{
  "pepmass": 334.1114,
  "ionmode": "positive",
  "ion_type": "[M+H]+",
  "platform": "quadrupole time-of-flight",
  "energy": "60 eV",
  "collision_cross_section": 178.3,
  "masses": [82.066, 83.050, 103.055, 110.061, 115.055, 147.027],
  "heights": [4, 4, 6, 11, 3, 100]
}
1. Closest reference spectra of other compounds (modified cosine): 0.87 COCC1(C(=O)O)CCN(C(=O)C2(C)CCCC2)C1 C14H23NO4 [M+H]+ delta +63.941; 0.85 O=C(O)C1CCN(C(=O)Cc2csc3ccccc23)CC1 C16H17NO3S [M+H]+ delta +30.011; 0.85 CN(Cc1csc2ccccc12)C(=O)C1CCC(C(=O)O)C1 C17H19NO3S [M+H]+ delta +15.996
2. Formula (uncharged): C17H19NO4S
3. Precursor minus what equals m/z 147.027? C8H13NO4
4. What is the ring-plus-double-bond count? 9
5. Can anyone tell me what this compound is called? 1-[2-(1-benzothiophen-3-yl)acetyl]-3-(methoxymethyl)pyrrolidine-3-carboxylic acid
6. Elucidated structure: COCC1(C(=O)O)CCN(C(=O)Cc2csc3ccccc23)C1
